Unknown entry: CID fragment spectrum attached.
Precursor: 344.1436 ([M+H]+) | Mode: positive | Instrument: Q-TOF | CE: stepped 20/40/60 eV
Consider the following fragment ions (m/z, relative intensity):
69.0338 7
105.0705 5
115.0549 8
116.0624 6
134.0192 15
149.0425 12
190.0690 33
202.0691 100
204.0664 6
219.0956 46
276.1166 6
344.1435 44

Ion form [M+H]+; neutral M computed as 344.1436 - 1.0073 = 343.1363.
Mass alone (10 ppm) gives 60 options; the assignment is C18H21N3O2S, error +2.6 ppm, RDBE 10.
Fragment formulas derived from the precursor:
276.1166 C14H18N3OS+, loss of C4H4O
219.0956 C12H15N2S+, loss of C6H7NO2
202.0691 C12H12NS+, loss of C6H10N2O2
190.0690 C11H12NS+, loss of C7H10N2O2
69.0338 C4H5O+, loss of C14H17N3OS
Taken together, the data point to C(NC(=O)C1CC1)C(=O)NCCc1nc(-c2ccccc2)c(C)s1 (C18H21N3O2S).
